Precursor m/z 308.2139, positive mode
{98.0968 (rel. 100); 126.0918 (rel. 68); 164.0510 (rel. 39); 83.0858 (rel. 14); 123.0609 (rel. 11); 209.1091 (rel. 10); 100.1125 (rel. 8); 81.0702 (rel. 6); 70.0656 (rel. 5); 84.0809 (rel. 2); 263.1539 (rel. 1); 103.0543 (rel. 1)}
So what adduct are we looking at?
[M+H]+
Elemental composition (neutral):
C17H26FN3O
Looking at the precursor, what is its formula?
C17H27FN3O+
What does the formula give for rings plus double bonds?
6
What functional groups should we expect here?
tertiary amine; urea; benzene ring; piperidine; aryl fluoride
Structural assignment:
CC1CCCCN1C(=O)NCc1ccc(F)c(CN(C)C)c1
MS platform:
Bruker timsTOF Pro 2
Energy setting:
40 eV
CCS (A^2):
171.3
